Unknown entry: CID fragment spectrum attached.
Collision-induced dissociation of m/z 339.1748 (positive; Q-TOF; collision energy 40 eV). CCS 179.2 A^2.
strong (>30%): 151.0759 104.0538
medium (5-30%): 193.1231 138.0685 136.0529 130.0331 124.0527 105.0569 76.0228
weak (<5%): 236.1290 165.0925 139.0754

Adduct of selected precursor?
[M+H]+
State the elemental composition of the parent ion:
C17H27N2O3S+
Peak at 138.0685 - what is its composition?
C8H10O2+
Loss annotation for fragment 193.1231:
C5H10N2OS
Candidate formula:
C17H26N2O3S
Unsaturation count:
6
Propose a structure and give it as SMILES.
COc1ccc(C(C)(C)CNC(=O)N2CCSCC2)cc1OC
